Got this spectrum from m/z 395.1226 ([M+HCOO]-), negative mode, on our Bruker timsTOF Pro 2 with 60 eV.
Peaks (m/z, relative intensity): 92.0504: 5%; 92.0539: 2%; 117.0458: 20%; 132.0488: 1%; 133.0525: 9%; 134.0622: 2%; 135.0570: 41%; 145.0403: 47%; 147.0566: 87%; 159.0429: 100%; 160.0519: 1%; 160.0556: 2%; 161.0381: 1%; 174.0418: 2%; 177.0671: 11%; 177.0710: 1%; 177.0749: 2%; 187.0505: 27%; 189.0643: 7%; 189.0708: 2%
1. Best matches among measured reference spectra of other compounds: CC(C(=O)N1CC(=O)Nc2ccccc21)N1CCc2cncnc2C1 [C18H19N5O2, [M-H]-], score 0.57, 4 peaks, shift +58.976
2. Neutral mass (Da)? 350.1242
3. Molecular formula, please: C18H17F3N2O2
4. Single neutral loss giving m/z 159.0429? C11H12N2O4
5. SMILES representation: CC(=O)Nc1cccc(C(=O)NCCc2ccc(C(F)(F)F)cc2)c1
